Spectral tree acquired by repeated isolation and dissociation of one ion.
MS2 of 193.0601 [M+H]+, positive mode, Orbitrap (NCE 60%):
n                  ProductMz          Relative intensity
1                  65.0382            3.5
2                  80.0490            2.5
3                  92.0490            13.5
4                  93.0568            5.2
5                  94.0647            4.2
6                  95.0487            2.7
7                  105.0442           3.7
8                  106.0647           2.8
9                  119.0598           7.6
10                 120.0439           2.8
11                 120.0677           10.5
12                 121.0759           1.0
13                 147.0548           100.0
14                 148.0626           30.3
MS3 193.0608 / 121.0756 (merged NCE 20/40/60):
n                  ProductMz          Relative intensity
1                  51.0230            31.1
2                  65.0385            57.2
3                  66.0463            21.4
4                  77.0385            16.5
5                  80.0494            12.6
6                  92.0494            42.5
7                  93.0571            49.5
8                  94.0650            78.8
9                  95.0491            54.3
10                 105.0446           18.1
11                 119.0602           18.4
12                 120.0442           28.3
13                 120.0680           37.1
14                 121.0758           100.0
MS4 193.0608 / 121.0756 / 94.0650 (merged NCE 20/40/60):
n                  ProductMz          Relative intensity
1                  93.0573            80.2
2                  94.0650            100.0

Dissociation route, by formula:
C9H9N2O3+, minus C2O3 gives C7H9N2+, minus CHN gives C6H8N+
1. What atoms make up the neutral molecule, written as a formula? C9H8N2O3
2. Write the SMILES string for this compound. O=C(O)Cc1ccc2[nH]c(=O)[nH]c2c1
